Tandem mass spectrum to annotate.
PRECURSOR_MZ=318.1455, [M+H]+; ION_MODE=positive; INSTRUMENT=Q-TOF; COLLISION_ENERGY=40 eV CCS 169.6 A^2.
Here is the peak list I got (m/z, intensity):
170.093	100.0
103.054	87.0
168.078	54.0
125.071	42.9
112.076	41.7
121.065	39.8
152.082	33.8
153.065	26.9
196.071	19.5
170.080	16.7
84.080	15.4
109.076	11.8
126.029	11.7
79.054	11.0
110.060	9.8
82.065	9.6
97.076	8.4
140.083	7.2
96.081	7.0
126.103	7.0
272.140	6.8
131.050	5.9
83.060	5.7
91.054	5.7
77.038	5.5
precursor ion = C16H20N3O4+
formula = C16H19N3O4
name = 5-{1-[(2S)-2-hydroxy-3-phenylpropanoyl]piperidin-4-yl}-2,3-dihydro-1,3,4-oxadiazol-2-one
smiles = C(=O)(C(O)Cc1ccccc1)N1CCC(c2n[nH]c(=O)o2)CC1
